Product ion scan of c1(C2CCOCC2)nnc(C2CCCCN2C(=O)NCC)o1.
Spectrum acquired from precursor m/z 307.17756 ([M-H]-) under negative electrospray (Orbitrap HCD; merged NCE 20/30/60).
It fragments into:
41.99819:56[CNO-] 98.06075:3[C5H8NO-] 107.06093:3[C6H7N2-] 128.07125:24 209.12913:12[C11H17N2O2-] 307.17753:100[C15H23N4O3-]
